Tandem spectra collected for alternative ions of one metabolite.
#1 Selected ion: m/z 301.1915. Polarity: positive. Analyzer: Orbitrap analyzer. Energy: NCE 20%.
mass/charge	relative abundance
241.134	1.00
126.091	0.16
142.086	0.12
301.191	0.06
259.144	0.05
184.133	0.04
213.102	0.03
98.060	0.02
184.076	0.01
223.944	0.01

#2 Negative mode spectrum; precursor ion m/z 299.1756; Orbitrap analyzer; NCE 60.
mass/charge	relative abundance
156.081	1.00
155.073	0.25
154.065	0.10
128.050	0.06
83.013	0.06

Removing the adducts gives 300.1842 from 301.1915 as [M+H]+, 300.1829 from 299.1756 as [M-H]-.
- what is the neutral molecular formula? C18H24N2O2
- Fragment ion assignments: from the [M-H]- precursor, 156.081 C11H10N-, 155.073 C11H9N-, 154.065 C11H8N-, 128.050 C9H6N-, 83.013 C4H3O2-
- Connectivity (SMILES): CC(C)OCCCN1C(=O)CCC1c1c[nH]c2ccccc12
